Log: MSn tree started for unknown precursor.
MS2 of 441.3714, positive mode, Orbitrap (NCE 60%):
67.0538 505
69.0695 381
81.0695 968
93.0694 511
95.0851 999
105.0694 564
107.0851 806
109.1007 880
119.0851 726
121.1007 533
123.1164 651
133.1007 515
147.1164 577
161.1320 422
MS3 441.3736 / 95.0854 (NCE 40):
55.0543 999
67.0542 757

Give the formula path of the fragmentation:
C30H49O2+, minus C23H38O2 gives C7H11+
ADDUCT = [M+H-2H2O]+
FORMULA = C30H52O4
CLASS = Triterpenoids
NP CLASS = Terpenoids / Triterpenoids / Dammarane and Protostane triterpenoids
SMILES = CC(C)=CCCC(C)(O)C1CCC2(C)C1C(O)CC1C3(C)CCC(O)C(C)(C)C3C(O)CC12C
NAME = Protopanaxatriol
